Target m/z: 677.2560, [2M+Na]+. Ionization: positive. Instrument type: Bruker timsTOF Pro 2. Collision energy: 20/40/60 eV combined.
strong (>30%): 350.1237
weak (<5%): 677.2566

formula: C16H17N5O3
